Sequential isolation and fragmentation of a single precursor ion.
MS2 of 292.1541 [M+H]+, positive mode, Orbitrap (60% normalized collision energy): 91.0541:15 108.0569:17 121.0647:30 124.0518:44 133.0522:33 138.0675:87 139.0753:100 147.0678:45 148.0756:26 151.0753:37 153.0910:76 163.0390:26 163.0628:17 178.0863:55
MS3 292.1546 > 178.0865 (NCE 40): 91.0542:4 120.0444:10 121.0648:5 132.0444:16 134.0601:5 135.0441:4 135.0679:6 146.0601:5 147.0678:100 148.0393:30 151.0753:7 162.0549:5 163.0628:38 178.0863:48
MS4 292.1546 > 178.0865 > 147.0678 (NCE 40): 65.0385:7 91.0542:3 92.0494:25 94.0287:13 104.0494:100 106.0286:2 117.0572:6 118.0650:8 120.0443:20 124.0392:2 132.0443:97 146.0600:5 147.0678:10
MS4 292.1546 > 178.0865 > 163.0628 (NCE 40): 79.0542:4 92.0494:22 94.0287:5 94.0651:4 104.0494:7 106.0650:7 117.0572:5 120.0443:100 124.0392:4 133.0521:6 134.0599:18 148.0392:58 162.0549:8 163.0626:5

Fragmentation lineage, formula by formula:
C16H22NO4+ -(C6H10O2)-> C10H12NO2+ -(CH3O)-> C9H9NO+
C16H22NO4+ -(C6H10O2)-> C10H12NO2+ -(CH3)-> C9H9NO2+
{"formula": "C16H21NO4", "smiles": "COc1cc(OC)cc(C(C(=O)O)N2CC=C(C)CC2)c1"}
